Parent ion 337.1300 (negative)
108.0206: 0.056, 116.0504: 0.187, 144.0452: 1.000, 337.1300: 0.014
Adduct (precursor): [M-H]-. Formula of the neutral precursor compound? C18H18N4O3. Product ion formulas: 144.0452 C9H6NO-, 116.0504 C8H6N-, 108.0206 C4H2N3O-. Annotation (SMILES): O=C(Nc1cnn(CC2CCCO2)c1)c1cc(O)nc2ccccc12. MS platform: Bruker timsTOF Pro 2. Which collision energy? 40 eV. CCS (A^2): 187.8.
